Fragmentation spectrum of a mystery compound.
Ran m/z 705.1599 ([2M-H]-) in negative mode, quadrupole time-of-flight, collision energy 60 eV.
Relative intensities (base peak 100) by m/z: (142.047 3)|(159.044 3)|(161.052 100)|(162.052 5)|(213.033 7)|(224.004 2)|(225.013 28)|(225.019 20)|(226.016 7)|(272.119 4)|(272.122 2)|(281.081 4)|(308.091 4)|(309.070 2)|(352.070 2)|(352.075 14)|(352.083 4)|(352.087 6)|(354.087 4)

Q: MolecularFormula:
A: C15H16FN3O4S
Q: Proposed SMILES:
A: O=C(O)C1CCCCN1S(=O)(=O)c1cnn(-c2ccccc2F)c1
Q: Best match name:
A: 1-{[1-(2-fluorophenyl)-1H-pyrazol-4-yl]sulfonyl}piperidine-2-carboxylic acid
